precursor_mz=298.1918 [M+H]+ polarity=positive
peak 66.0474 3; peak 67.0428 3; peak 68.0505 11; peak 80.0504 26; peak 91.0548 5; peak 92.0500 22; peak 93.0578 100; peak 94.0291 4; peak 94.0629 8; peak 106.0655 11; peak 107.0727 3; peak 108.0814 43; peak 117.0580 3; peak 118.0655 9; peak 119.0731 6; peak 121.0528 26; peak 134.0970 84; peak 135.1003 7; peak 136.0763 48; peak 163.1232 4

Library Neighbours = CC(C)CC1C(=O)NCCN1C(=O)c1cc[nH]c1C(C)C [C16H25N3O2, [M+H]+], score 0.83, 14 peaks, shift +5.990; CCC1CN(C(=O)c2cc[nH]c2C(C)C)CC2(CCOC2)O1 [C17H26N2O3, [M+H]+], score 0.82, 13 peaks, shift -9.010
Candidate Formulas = C18H23N3O (+1.4 ppm), C15H24FN3O2 (-2.5 ppm), C16H28NO2P (-4.2 ppm), C14H29ClFNO2 (-8.6 ppm); 16 CHNOPSFCl formulas within 10 ppm
Formula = C18H23N3O
Fragments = 136.0763 C8H10NO+, 134.0970 C9H12N+, 93.0578 C6H7N+
Groups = amide; pyridine; piperidine
Smiles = CC(C)c1[nH]ccc1C(=O)N1CCCC(c2ccccn2)C1
Instrument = Bruker timsTOF Pro 2
Collision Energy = 60 eV
Ccs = 168.6
